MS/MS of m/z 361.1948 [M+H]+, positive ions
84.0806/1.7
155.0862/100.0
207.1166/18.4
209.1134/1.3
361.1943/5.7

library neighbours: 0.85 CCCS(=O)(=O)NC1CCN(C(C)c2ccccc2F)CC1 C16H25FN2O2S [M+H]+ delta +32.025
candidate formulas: C20H28N2O2S (+1.0 ppm), C10H29N6O6P (-3.0 ppm), C21H29O3P (+5.8 ppm), C13H28F3N4O2P (-7.4 ppm); 60 CHNOPSFCl formulas within 10 ppm
formula: C20H28N2O2S
fragments: 207.1166 C16H15+; 155.0862 C12H11+
smiles: CCCS(=O)(=O)NC1CCN(C(C)c2ccc3ccccc3c2)CC1
instrument: Bruker timsTOF Pro 2
collision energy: 20 eV
ccs: 187.8
